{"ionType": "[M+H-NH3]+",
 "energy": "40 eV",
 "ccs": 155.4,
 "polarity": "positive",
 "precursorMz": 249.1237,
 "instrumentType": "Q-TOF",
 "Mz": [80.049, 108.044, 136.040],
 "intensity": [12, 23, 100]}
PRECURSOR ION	C13H17N2O3+
FORMULA	C13H19N3O3
SMILES	CCCCN(CC(N)=O)C(=O)c1ccc(C)[nH]c1=O
NAME	2-[N-butyl-1-(6-methyl-2-oxo-1,2-dihydropyridin-3-yl)formamido]acetamide
